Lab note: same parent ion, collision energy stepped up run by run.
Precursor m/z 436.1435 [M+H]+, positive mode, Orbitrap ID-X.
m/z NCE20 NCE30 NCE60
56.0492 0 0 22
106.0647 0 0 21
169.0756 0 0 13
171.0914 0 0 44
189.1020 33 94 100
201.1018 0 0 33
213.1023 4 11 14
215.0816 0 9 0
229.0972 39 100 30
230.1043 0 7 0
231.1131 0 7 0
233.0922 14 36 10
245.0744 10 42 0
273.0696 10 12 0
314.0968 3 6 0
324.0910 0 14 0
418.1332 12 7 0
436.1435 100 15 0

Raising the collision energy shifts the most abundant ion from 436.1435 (C22H22N5O3S+) to 189.1020 (C11H13N2O+).
{"fragments": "418.1332 C22H20N5O2S+, 324.0910 C16H14N5OS+, 245.0744 C13H13N2OS+, 229.0972 C13H13N2O2+, 213.1023 C13H13N2O+, 189.1020 C11H13N2O+, 171.0914 C11H11N2+", "formula": "C22H21N5O3S", "smiles": "Cc1c(C(=O)CSc2n[nH]c(COc3ccccc3)n2)c(=O)n(-c2ccccc2)n1C"}
